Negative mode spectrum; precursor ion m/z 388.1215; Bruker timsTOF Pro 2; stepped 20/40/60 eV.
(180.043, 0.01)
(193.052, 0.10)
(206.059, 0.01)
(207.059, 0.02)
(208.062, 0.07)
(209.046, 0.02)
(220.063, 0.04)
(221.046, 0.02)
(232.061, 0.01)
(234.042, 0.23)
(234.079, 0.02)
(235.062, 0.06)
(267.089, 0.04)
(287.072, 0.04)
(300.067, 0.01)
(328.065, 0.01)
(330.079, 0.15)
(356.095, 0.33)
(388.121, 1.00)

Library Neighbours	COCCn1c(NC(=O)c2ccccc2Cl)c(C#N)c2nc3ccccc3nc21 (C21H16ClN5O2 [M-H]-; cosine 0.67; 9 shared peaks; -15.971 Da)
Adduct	[M-H]-
Formula	C21H16FN5O2
Smiles	COCCn1c(NC(=O)c2ccc(F)cc2)c(C#N)c2nc3ccccc3nc21
Name	N-[3-cyano-1-(2-methoxyethyl)-1H-pyrrolo[2,3-b]quinoxalin-2-yl]-4-fluorobenzamide
